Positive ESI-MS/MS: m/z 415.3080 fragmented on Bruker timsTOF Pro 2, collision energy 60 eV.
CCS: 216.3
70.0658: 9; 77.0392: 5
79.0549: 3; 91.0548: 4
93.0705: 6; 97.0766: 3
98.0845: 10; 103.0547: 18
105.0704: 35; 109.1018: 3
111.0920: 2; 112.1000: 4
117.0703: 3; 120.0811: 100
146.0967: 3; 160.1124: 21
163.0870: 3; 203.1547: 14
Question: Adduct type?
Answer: [M+H]+
Question: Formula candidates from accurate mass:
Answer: C24H38N4O2 (+3.0 ppm), C21H39F5N2 (-6.3 ppm), C24H43FO2S (+9.5 ppm); 28 CHNOPSFCl formulas within 10 ppm
Question: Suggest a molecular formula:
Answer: C24H38N4O2
Question: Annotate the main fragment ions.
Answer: 203.1547 C13H19N2+; 160.1124 C11H14N+; 120.0811 C8H10N+; 105.0704 C8H9+; 103.0547 C8H7+; 98.0845 C5H10N2+; 93.0705 C7H9+; 70.0658 C4H8N+
Question: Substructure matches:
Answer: tertiary amine; urea; benzene ring; piperazine
Question: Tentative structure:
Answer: CN1CCN(CC(NC(=O)NC2CCC3(CCOCC3)CC2)c2ccccc2)CC1
